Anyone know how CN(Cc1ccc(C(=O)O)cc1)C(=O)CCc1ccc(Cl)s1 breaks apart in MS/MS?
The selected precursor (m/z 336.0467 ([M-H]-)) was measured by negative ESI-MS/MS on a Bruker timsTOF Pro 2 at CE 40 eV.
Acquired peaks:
MAJOR, over 30%: m/z 93.988 [C5H2S-] 109.012 [C6H5S-] 256.081 [C15H14NOS-] 166.033 [C8H8NOS-]
MODERATE, 5 to 30%: m/z 199.056 158.019 198.051 240.047
MINOR, up to 5%: m/z 137.006 [C7H5OS-] 241.055 214.069 157.010 197.041 134.990 [C7H3OS-]
